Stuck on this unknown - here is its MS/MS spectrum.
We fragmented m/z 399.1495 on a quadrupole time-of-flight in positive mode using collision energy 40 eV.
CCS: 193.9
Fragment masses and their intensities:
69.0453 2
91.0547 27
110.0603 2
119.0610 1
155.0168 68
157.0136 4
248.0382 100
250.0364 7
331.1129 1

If [M+H]+ is correct, the neutral compound is 399.1495 - 1.0073 = 398.1422 Da.
formula_candidates=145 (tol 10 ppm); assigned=C20H22N4O3S; error=+2.4 ppm; rdbe=12
Sub-formulas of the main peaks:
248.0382 C12H10NO3S+, loss of C8H13N3
155.0168 C7H7O2S+, loss of C13H16N4O
91.0547 C7H7+, loss of C13H16N4O3S
All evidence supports C20H22N4O3S with the connectivity Cc1ccc(S(=O)(=O)n2ccc(C(=O)N3CCC(n4ccnc4)CC3)c2)cc1.
